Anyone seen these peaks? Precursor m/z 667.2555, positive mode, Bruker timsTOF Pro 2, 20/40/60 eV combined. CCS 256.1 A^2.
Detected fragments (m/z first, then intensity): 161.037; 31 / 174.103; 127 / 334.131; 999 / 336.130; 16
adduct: [2M+H]+
formula: C18H15N5O2
fragments: 334.131 C18H16N5O2+; 174.103 C10H12N3+
groups: amide, benzene ring, furan, imidazole, pyrazole
name: 5-(furan-2-yl)-N-[3-(1-methyl-1H-imidazol-2-yl)phenyl]-1H-pyrazole-3-carboxamide
smiles: c1(-c2ccco2)cc(C(=O)Nc2cccc(-c3nccn3C)c2)n[nH]1
